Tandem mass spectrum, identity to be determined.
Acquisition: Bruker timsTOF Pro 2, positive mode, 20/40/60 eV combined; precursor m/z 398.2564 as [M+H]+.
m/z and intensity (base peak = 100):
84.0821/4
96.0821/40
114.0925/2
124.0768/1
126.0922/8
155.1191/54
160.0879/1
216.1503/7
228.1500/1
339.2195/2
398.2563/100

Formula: C22H31N5O2
Groups: amide; tertiary amine; benzene ring; piperidine; pyrazole
Smiles: CC(=O)NC1CCCN(CC(=O)Nc2cc(C(C)(C)C)nn2-c2ccccc2)C1
